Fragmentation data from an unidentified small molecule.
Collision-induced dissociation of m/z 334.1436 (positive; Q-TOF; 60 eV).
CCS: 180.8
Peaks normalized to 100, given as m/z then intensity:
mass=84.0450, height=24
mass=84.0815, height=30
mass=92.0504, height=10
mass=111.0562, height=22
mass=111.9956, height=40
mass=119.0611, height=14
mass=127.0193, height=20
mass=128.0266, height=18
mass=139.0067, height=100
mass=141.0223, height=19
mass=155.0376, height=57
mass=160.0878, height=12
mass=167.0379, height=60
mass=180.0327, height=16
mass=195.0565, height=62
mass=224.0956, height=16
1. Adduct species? [M+H]+
2. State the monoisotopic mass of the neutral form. 333.1356
3. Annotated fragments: 167.0379 C8H8ClN2+, 155.0376 C7H8ClN2+, 139.0067 C6H4ClN2+
4. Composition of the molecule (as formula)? C16H20ClN5O
5. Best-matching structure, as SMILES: Cc1cc(O)nc(C(C)N2CCN(c3ccncc3Cl)CC2)n1
6. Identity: 2-{1-[4-(3-chloropyridin-4-yl)piperazin-1-yl]ethyl}-6-methylpyrimidin-4-ol
